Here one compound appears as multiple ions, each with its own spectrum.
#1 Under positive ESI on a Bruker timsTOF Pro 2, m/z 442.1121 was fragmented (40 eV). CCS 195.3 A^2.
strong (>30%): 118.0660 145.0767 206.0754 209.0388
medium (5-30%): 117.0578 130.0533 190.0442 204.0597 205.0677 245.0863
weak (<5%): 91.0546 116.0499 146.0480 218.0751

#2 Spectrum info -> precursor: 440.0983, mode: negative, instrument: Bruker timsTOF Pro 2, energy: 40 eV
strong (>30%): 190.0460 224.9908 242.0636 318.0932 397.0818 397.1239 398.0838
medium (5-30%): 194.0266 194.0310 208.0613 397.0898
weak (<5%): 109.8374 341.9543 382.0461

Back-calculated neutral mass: 441.1048 from 442.1121 as [M+H]+, 441.1056 from 440.0983 as [M-H]-.
Formula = C19H19N7O2S2
Fragments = from the [M+H]+ precursor, 218.0751 C11H12N3S+; 206.0754 C10H12N3S+; 204.0597 C10H10N3S+; 190.0442 C9H8N3S+; 91.0546 C7H7+
Smiles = Cc1ccccc1-c1nnc(SCc2nnnn2-c2ccc(S(C)(=O)=O)cc2)n1C
